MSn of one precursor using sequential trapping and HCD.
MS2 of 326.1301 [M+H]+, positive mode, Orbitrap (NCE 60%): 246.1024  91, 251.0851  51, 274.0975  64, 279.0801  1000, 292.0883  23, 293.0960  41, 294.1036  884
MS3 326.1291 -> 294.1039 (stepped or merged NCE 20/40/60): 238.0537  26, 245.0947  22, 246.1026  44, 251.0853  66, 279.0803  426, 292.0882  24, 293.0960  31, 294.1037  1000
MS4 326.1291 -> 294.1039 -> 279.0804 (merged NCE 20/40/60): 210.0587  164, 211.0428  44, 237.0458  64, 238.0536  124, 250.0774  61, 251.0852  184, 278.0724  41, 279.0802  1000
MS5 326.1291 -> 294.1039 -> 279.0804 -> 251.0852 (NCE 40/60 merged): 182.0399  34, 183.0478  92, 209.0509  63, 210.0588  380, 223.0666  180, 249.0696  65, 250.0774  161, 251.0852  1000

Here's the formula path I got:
C18H17FN3O2+ -(CH4O)-> C17H13FN3O+ -(CH3)-> C16H10FN3O+ -(CO)-> C15H10FN3+
{"formula": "C18H16FN3O2", "smiles": "COC(=O)c1cnc2nc(C)ccc2c1Nc1cc(F)ccc1C"}
